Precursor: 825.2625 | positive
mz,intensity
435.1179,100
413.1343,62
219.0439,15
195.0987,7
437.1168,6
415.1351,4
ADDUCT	[2M+H]+
FORMULA	C19H22F2N2O4S
GROUPS	amide; sulfonamide; benzene ring; furan; aryl fluoride
SMILES	CN(C)S(=O)(=O)c1ccc(C(=O)NC2(c3ccc(F)cc3F)CCCCC2)o1
INSTRUMENT	Bruker timsTOF Pro 2
COLLISION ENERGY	20 eV
CCS	266.0
